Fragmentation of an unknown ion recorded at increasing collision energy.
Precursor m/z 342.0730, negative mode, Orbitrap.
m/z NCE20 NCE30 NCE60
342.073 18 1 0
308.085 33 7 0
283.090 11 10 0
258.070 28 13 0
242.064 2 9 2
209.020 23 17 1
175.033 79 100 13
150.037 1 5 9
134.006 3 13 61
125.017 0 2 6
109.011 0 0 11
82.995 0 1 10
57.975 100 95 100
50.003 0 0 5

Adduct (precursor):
[M-H]-
Proposed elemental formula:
C17H17N3OS2
Structural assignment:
CC1=C(C(=O)Nc2ccccc2C)C(c2cccs2)NC(=S)N1
